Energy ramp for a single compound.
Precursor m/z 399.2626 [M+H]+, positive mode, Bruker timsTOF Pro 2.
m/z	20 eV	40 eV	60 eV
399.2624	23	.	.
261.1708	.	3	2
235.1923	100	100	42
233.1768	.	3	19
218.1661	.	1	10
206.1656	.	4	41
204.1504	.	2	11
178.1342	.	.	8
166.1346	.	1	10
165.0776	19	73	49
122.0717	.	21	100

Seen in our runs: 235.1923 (C13H23N4+) tops the low-energy scan, 122.0717 (C6H8N3+) tops the high-energy scan.
Fragments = 235.1923 C13H23N4+; 233.1768 C13H21N4+; 206.1656 C12H20N3+; 204.1504 C12H18N3+; 166.1346 C9H16N3+; 165.0776 C7H9N4O+; 122.0717 C6H8N3+
Formula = C20H30N8O
Smiles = O=C(NCc1nnc2n1CCC2)N1CCCC(c2n[nH]c(C3CCCCC3)n2)C1
